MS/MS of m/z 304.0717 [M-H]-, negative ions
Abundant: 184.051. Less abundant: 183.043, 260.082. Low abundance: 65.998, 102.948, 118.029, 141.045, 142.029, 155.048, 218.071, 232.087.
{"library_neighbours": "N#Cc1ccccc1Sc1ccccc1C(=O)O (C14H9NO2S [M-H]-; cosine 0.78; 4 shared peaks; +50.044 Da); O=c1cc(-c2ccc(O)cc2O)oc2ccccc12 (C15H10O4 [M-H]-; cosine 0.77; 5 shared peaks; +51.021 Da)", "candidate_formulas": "C17H11N3O3 (-3.5 ppm), C11H16ClN3O5 (+3.7 ppm), C8H13FN7O3P (-3.9 ppm); 31 CHNOPSFCl formulas within 5 ppm", "formula": "C17H11N3O3", "fragments": "260.082 C16H10N3O-; 184.051 C10H6N3O-; 183.043 C10H5N3O-", "class": "Benzenoids > Benzene and substituted derivatives > Benzoic acids and derivatives", "smiles": "O=C(O)c1cccc(Nc2ncnc3c2oc2ccccc23)c1", "instrument": "Orbitrap ID-X", "collision_energy": "NCE 60%"}
